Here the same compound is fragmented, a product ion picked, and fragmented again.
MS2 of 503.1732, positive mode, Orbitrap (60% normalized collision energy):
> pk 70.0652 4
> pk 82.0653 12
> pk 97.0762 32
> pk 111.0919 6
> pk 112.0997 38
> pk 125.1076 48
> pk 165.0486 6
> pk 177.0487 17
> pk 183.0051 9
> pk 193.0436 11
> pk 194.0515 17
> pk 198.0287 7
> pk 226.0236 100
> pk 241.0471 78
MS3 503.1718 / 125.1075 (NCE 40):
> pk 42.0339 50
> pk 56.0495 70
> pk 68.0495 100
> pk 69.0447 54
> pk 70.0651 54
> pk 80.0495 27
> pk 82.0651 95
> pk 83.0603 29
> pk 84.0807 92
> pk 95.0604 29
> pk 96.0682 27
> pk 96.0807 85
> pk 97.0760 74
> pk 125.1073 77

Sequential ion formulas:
C23H31N6OS3+, minus C16H18N4OS3 gives C7H13N2+
Adduct: [M+H]+
Formula: C23H30N6OS3
Smiles: CSc1cc(C)nc(SC)c1NC(=O)CN1CCN(CCSc2nc3ccccc3[nH]2)CC1
